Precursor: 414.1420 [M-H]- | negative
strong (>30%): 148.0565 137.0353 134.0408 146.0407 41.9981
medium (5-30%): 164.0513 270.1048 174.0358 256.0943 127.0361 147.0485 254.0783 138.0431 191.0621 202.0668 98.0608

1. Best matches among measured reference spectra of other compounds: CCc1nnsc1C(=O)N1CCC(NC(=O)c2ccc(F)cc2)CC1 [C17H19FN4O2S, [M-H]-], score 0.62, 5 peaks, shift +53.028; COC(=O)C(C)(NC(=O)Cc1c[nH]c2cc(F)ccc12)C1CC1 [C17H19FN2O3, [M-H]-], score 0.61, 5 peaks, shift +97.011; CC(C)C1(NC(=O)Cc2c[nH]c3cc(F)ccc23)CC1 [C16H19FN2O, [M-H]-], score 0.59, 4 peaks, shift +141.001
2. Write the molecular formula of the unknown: C22H20F3N3O2
3. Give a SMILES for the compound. O=C(Cc1c[nH]c2ccc(F)cc12)NC1CCCN(Cc2ccc(F)cc2F)C1=O
4. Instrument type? Orbitrap ID-X
5. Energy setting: NCE 45%
